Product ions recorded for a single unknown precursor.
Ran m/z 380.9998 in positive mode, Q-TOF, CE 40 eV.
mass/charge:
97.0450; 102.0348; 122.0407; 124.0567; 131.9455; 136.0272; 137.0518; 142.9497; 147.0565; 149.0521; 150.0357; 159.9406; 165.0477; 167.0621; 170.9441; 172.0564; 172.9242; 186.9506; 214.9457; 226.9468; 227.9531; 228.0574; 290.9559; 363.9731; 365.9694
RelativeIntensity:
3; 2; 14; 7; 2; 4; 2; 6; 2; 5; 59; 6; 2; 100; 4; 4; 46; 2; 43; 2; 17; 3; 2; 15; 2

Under [M+H]+, neutral M equals 380.9998 - 1.0073 = 379.9925 Da.
Elemental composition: C14H10BrFN4O3, +1.3 ppm, RDBE 11.
Fragment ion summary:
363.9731 C14H8BrFN3O3+, loss of ammonia (H3N)
227.9531 C7H5BrN2O2+, loss of C7H6FN2O
167.0621 C8H8FN2O+, loss of C6H3BrN2O2
150.0357 C8H5FNO+, loss of C6H6BrN3O2
149.0521 C8H6FN2+, loss of C6H5BrN2O3
136.0272 C6H4N2O2+, loss of C8H7BrFN2O
124.0567 C7H7FN+, loss of C7H4BrN3O3
122.0407 C7H5FN+, loss of C7H6BrN3O3
97.0450 C6H6F+, loss of C8H5BrN4O3
Assign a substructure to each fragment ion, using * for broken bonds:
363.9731 *C(=O)c1cc(NCc2nnc(-c3ccc(Br)o3)o2)ccc1F
227.9531 *Cc1nnc(-c2ccc(Br)o2)o1
167.0621 *CNc1ccc(F)c(C(N)=O)c1
150.0357 *CNc1ccc(F)c(C(*)=O)c1
The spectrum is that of 5-({[5-(5-bromofuran-2-yl)-1,3,4-oxadiazol-2-yl]methyl}amino)-2-fluorobenzamide, C14H10BrFN4O3, SMILES NC(=O)c1cc(NCc2nnc(-c3ccc(Br)o3)o2)ccc1F.
